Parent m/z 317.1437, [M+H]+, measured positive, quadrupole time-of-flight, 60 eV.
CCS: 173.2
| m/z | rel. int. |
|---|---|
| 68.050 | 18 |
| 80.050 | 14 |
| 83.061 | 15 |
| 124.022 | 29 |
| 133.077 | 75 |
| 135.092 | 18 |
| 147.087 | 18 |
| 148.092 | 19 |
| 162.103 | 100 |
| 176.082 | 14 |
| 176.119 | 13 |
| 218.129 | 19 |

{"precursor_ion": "C16H21N4OS+", "formula": "C16H20N4OS", "smiles": "Cc1cc(N2CCOC(c3nc(C)cs3)C2)nc(C2CC2)n1"}
